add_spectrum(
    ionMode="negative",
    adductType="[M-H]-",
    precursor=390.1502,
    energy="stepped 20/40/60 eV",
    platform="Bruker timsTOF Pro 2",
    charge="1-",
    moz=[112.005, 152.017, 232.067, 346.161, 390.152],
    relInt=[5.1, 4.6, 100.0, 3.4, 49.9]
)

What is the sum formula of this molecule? C19H25N3O4S. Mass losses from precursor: CO2 (carbon dioxide) to 346.161. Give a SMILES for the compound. c1(=O)c2c(C)c(C(=O)OCC(=O)NC(C)(C)C)sc2nc2n1CCCCC2.
